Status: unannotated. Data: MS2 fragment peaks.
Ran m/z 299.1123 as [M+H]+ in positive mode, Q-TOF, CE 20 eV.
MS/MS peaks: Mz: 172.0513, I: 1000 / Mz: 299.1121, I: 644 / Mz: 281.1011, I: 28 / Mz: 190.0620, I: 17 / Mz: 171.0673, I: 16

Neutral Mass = 298.1041
Fragments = 172.0513 C9H6N3O+
Formula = C13H13F3N4O
Rdbe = 8
Smiles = CCC(NC(=O)c1ncn(-c2ccccc2)n1)C(F)(F)F
Name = 1-phenyl-N-(1,1,1-trifluorobutan-2-yl)-1H-1,2,4-triazole-3-carboxamide
